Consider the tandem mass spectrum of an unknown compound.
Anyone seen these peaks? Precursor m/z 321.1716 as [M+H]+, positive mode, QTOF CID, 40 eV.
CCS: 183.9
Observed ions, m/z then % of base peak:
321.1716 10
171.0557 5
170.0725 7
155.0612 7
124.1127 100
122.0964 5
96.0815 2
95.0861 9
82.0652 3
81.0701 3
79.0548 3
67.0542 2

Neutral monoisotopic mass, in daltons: 320.1637. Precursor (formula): C19H21N4O+. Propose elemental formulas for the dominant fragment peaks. 170.0725 C10H8N3+, 124.1127 C8H14N+, 95.0861 C7H11+. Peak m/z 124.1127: C8H14N+. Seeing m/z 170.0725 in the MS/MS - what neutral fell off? C9H13NO. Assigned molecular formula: C19H20N4O. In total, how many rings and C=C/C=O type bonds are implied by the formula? 12. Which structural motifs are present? secondary amine; benzene ring; pyridine; pyrrolidine. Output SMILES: c1cc(-c2noc(C34CCCCC3NCC4)n2)c2cccnc2c1.
